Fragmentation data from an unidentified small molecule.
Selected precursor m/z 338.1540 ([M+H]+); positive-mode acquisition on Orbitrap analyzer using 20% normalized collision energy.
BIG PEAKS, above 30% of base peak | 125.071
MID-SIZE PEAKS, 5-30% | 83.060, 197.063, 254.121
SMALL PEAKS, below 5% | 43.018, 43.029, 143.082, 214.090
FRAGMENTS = 254.121 C13H20NO2S+, 125.071 C6H9N2O+, 83.060 C4H7N2+
FORMULA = C16H23N3O3S
RDBE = 7
SMILES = Cc1nc(C(C)(C)NS(=O)(=O)c2ccc(C(C)(C)C)cc2)no1
NAME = 4-tert-butyl-N-[2-(5-methyl-1,2,4-oxadiazol-3-yl)propan-2-yl]benzene-1-sulfonamide
